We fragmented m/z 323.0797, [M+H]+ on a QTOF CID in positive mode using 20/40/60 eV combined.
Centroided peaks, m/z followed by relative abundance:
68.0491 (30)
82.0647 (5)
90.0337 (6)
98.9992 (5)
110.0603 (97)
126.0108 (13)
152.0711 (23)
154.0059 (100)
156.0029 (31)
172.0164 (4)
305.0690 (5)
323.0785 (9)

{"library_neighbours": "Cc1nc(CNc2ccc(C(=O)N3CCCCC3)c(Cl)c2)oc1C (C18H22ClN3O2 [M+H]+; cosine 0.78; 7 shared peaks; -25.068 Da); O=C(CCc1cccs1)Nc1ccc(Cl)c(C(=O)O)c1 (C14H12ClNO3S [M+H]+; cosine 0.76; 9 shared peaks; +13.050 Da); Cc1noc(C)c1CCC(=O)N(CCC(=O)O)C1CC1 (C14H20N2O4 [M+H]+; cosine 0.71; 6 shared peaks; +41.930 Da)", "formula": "C15H15ClN2O4", "fragments": "154.0059 C7H5ClNO+, 110.0603 C6H8NO+, 68.0491 C4H6N+", "rdbe": "9", "groups": "carboxylic acid, amide, benzene ring, aryl chloride", "smiles": "Cc1noc(C)c1CCC(=O)Nc1cc(Cl)ccc1C(=O)O"}
